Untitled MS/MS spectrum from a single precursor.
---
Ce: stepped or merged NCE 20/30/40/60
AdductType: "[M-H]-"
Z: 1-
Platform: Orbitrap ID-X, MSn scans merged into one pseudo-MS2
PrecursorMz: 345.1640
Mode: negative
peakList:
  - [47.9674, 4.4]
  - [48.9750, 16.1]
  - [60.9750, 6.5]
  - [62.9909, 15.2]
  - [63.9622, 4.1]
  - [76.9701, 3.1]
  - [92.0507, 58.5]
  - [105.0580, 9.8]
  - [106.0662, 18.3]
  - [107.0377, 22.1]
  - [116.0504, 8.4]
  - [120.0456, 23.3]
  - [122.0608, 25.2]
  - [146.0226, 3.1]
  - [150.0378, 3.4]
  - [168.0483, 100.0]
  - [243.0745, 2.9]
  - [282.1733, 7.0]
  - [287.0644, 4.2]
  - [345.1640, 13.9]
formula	C19H26N2O2S
smiles	C[S+]([O-])Cc1ccccc1NC(=O)NC1CC2CC1C1CCCC21
